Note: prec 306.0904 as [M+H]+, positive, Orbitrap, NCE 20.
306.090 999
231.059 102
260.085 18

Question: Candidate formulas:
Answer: C13H17ClFNO4 (+0.4 ppm), C14H15N3O3S (-0.9 ppm), C8H14F3N3O6 (-1.1 ppm), C7H18ClFN5O3P (+3.7 ppm), C15H16NO4P (+4.7 ppm); 29 CHNOPSFCl formulas within 5 ppm
Question: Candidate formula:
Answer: C14H15N3O3S
Question: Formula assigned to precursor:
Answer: C14H16N3O3S+
Question: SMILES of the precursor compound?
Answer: O=C(NCC(=O)O)c1sc2nc3c(cc2c1N)CCCC3
